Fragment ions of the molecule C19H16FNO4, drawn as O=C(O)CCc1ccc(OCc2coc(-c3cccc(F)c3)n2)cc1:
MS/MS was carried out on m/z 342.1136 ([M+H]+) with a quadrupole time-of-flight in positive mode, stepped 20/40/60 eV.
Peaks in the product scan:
mass 75.0234, rel_int 3, label C6H3+
mass 101.0389, rel_int 29, label C8H5+
mass 121.0453, rel_int 100
mass 148.0562, rel_int 35, label C9H7FN+
mass 176.0510, rel_int 60, label C10H7FNO+
mass 282.0924, rel_int 3, label C17H13FNO2+
mass 324.1030, rel_int 4, label C19H15FNO3+
mass 342.1142, rel_int 3, label C19H17FNO4+
Ion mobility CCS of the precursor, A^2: 170.5
